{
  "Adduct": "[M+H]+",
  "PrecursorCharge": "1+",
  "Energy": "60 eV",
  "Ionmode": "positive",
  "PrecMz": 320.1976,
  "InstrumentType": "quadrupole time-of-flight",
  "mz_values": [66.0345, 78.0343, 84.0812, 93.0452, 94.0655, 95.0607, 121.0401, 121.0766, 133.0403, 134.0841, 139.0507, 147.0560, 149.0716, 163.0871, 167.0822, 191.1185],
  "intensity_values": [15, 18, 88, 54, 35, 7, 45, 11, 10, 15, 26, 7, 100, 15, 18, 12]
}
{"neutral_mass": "319.1896", "precursor_ion": "C17H26N3O3+", "fragments": "167.0822 C8H11N2O2+, 149.0716 C8H9N2O+, 94.0655 C6H8N+, 84.0812 C5H10N+, 78.0343 C5H4N+", "formula": "C17H25N3O3", "rdbe": "7", "groups": "ester, amide, pyridine, pyrrolidine", "smiles": "CCCN(CC)c1ccc(C(=O)OCC(=O)N2CCCC2)cn1"}
